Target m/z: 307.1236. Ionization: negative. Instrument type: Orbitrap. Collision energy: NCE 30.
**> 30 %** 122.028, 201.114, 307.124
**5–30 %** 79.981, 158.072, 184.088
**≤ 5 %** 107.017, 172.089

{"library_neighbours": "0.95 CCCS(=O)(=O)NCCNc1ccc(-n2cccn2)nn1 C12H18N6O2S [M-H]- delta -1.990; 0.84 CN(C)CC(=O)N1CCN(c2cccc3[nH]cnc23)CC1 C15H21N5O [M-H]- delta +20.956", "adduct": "[M-H]-", "formula": "C14H20N4O2S", "fragments": "201.114 C11H13N4-; 184.088 C11H10N3-; 158.072 C9H8N3-; 122.028 C3H8NO2S-; 79.981 H2NO2S-", "smiles": "CCCS(=O)(=O)N1CCN(c2nc3ccccc3[nH]2)CC1"}
